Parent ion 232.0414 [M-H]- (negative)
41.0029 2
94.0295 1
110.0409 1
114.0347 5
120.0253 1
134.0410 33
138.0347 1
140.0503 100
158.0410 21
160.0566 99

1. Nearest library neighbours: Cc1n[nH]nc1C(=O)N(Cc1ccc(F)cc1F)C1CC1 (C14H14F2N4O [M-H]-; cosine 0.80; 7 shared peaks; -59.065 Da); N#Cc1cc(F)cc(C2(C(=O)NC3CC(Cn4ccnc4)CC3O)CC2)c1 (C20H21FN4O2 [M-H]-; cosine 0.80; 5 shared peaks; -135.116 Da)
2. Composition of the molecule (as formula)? C12H8FNO3
3. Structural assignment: O=C(O)c1ccc(=O)n(-c2cccc(F)c2)c1
4. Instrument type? Orbitrap ID-X
5. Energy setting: NCE 60%
